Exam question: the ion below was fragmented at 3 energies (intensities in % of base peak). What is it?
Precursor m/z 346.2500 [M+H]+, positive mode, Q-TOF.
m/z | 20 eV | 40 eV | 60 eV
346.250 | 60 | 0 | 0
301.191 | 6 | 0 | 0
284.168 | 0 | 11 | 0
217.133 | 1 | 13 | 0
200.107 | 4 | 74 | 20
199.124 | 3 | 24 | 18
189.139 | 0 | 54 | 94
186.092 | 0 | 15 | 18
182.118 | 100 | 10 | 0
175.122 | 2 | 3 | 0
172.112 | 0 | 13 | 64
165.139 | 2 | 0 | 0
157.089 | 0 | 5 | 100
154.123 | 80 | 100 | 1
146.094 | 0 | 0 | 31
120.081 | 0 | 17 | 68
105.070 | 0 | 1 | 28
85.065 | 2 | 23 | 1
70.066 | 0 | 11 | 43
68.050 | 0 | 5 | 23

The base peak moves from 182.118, C10H16NO2+, at the lowest energy to 157.089, C11H11N+, at the highest.
1. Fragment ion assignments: 284.168 C18H22NO2+, 217.133 C13H17N2O+, 200.107 C13H14NO+, 199.124 C13H15N2+, 189.139 C12H17N2+, 186.092 C12H12NO+, 182.118 C10H16NO2+, 172.112 C12H14N+
2. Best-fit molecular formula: C20H31N3O2
3. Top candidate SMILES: Cc1cc(CN(C)C)cc(NC(=O)C2CCCN2C(=O)C(C)(C)C)c1
